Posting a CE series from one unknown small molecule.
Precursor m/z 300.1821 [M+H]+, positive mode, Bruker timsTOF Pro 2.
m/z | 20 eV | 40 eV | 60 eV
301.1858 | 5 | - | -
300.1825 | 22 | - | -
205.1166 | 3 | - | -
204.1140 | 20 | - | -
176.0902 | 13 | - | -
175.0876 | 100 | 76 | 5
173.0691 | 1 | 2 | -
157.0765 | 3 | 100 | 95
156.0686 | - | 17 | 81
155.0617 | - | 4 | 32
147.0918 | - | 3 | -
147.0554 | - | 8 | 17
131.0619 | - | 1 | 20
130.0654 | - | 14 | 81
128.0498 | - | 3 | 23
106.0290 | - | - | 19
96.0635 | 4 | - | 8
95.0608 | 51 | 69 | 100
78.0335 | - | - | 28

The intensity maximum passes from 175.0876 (C10H11N2O+) at low energy to 95.0608 (C5H7N2+) at high energy.
1. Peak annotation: 204.1140 C11H14N3O+, 175.0876 C10H11N2O+, 157.0765 C10H9N2+, 156.0686 C10H8N2+, 155.0617 C10H7N2+, 147.0554 C8H7N2O+, 131.0619 C8H7N2+, 130.0654 C9H8N+
2. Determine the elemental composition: C16H21N5O
3. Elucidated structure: CN(Cc1cnn(C)c1)C(=O)c1cccnc1N1CCCC1
